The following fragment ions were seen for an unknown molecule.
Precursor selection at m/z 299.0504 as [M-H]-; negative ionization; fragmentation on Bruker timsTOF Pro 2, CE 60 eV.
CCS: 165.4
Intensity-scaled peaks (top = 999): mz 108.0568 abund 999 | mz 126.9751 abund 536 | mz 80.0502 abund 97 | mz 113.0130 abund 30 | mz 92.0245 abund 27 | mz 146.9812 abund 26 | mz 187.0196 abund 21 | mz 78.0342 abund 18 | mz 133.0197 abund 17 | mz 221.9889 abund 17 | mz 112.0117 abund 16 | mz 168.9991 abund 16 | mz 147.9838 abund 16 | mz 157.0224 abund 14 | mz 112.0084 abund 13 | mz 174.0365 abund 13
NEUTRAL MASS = 300.0589
PRECURSOR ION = C12H10ClF2N4O-
FRAGMENTS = 126.9751 C6HClF-, 108.0568 C5H6N3-
FORMULA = C12H11ClF2N4O
RDBE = 8
GROUPS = amide, benzene ring, aryl fluoride, aryl chloride
SMILES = CC(C)(NC(=O)c1cc(F)c(Cl)cc1F)c1nnc[nH]1
